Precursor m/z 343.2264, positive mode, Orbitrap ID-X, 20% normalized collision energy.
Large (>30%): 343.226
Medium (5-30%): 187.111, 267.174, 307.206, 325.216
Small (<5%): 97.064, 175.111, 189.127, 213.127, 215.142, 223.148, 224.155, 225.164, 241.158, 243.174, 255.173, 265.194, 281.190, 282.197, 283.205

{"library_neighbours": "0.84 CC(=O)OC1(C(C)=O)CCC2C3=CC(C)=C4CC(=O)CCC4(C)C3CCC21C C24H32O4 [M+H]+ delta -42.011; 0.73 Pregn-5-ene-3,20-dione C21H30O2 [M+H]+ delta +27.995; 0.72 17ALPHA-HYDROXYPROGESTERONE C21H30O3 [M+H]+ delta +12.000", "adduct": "[M+H]+", "formula": "C22H30O3", "class": "Lipids and lipid-like molecules > Steroids and steroid derivatives > Pregnane steroids", "groups": "ketone, alcohol, steroid-type tetracycle", "smiles": "CC(=O)C1(O)CCC2C3C=C(C)C4=CC(=O)CCC4(C)C3CCC21C", "name": "megestrol"}
